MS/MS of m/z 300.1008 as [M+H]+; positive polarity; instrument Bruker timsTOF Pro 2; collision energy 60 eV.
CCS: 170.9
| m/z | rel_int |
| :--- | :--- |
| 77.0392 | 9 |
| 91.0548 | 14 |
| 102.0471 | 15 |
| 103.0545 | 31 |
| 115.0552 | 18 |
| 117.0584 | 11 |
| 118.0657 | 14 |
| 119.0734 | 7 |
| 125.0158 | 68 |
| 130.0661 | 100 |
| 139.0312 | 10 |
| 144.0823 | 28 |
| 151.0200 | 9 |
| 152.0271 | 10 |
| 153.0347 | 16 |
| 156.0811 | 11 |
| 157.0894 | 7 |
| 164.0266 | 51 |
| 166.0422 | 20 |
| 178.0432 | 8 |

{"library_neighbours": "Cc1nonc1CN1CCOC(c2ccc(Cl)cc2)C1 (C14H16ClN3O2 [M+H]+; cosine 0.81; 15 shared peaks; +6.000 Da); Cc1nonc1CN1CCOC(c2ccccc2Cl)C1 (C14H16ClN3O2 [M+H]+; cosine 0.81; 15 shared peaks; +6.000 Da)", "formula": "C14H18ClNO4", "precursor_ion": "C14H19ClNO4+", "fragments": "166.0422 C9H9ClN+; 164.0266 C9H7ClN+; 144.0823 C10H10N+; 130.0661 C9H8N+; 125.0158 C7H6Cl+; 115.0552 C9H7+; 103.0545 C8H7+; 102.0471 C8H6+", "diagnostic_ions": "125.0158 = chlorobenzyl; 91.0548 = benzyl/tropylium", "groups": "carboxylic acid, alcohol, tertiary amine, benzene ring, morpholine, aryl chloride", "smiles": "OC(=O)C(C)(O)CN1CCOC(c2cccc(Cl)c2)C1"}
